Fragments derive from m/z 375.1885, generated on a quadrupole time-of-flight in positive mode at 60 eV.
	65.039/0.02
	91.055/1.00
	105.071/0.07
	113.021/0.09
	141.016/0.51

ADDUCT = [M+H]+
FORMULA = C21H24F2N2O2
FRAGMENTS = 141.016 C7H3F2O+; 113.021 C6H3F2+
NAME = 4-[(2,4-difluorophenyl)formamido]-N-(2-methyl-1-phenylpropyl)butanamide
SMILES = CC(C)C(NC(=O)CCCNC(=O)c1ccc(F)cc1F)c1ccccc1
